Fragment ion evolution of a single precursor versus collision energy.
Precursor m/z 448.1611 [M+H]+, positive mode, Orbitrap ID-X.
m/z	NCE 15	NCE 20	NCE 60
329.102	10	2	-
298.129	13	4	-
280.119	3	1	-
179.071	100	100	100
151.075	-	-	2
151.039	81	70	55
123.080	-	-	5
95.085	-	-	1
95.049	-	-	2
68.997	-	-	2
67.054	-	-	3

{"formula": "C22H25NO9", "class": "Depsides and depsidones", "name": "2-[[4-(2,4-dihydroxy-3,5,6-trimethylbenzoyl)oxy-2-hydroxy-6-methylbenzoyl]amino]-3-hydroxybutanoic acid", "smiles": "c1(C)cc(OC(=O)c2c(C)c(C)c(O)c(C)c2O)cc(O)c1C(=O)NC(C(=O)O)C(C)O"}
